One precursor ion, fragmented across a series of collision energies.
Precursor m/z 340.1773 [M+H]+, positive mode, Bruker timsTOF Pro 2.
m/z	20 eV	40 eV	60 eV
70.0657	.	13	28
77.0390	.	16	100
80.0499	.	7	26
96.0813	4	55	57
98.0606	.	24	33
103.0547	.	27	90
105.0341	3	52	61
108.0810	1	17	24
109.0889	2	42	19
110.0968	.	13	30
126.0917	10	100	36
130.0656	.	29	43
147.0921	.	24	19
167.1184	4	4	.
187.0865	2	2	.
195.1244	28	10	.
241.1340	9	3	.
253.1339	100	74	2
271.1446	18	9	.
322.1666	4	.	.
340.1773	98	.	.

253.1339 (C16H17N2O+) dominates at low energy and 77.0390 (C6H5+) at high energy.
1. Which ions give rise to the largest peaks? 271.1446 C16H19N2O2+; 253.1339 C16H17N2O+; 195.1244 C9H15N4O+; 147.0921 C9H11N2+; 130.0656 C9H8N+; 126.0917 C7H12NO+; 110.0968 C7H12N+; 109.0889 C7H11N+
2. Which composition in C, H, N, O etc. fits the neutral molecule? C18H21N5O2
3. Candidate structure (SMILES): OC1(Cn2ccnn2)CCCN(Cc2cc(-c3ccccc3)on2)C1
4. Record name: 1-[(5-phenyl-1,2-oxazol-3-yl)methyl]-3-[(1H-1,2,3-triazol-1-yl)methyl]piperidin-3-ol
